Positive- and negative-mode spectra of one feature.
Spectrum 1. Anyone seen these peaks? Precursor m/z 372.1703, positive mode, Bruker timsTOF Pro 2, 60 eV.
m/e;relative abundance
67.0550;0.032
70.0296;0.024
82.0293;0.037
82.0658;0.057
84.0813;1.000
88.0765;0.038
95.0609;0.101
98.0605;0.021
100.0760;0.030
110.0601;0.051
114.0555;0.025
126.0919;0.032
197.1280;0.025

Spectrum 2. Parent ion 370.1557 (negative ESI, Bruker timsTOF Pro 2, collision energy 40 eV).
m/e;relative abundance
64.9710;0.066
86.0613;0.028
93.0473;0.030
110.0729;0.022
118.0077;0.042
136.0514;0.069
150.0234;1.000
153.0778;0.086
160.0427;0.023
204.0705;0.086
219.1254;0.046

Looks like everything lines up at 371.1630 from 372.1703 as [M+H]+; 371.1630 from 370.1557 as [M-H]- neutral.
formula: C15H25N5O4S
fragments: from the [M-H]- precursor, 204.0705 C8H14NO3S-; 153.0778 C6H9N4O-; 150.0234 C4H8NO3S-; 136.0514 C6H6N3O-; 64.9710 HO2S-
smiles: C1(S(=O)(=O)N2CCOCC2)CCCN(C(=O)NCCc2cn[nH]c2)C1
